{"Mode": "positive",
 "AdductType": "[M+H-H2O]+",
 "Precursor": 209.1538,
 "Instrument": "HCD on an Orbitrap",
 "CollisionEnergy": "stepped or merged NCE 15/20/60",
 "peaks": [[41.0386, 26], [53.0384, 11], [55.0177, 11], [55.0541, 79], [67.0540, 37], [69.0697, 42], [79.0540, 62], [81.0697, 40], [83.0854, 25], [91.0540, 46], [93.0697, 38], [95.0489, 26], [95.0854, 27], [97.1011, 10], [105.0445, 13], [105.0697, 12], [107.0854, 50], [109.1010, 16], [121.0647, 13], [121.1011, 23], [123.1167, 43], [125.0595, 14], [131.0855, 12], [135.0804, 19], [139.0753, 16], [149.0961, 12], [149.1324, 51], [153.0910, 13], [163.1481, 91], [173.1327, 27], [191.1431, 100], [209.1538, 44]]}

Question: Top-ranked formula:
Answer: C13H22O3
Question: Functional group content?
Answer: lactone, alcohol
Question: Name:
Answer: (2S)-2-(6-hydroxy-6-methyloctyl)-2H-furan-5-one
Question: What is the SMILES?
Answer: CCC(C)(O)CCCCCC1C=CC(=O)O1
